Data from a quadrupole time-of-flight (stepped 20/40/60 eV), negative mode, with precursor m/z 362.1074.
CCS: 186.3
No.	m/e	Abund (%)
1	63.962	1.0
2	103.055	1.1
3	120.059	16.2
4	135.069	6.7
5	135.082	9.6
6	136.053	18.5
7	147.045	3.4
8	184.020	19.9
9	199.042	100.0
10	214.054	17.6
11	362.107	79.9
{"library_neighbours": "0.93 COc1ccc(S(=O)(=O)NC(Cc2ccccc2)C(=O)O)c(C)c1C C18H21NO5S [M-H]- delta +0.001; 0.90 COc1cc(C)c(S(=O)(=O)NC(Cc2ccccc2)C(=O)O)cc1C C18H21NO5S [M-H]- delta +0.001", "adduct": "[M-H]-", "formula": "C18H21NO5S", "smiles": "COc1c(C)cc(S(=O)(=O)NC(Cc2ccccc2)C(=O)O)cc1C"}
